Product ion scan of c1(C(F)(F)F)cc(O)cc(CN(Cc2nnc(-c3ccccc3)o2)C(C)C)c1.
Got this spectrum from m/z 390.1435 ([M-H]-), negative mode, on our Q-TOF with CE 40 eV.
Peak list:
+++ over 30%: [145.040 [C8H5N2O-] 174.030 175.038 [C8H6F3O-] 202.049 [C9H7F3NO-] 226.037 227.044]
++ 5 to 30%: [120.045 199.025 200.033 [C9H5F3NO-] 244.094 390.145 [C20H19F3N3O2-]]
+ up to 5%: [216.065 [C10H9F3NO-]]
CCS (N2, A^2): 189.5
